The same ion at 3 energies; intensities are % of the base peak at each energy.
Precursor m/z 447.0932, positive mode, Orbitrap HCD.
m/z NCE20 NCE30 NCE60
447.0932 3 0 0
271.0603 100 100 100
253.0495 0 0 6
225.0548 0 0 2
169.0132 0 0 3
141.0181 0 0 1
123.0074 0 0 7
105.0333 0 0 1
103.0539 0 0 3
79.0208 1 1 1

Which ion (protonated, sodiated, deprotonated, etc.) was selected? [M+H]+. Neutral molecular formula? C21H18O11. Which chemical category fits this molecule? Flavonoid glycosides. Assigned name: Baicalin. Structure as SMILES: O=C(O)C1OC(Oc2cc3oc(-c4ccccc4)cc(=O)c3c(O)c2O)C(O)C(O)C1O.
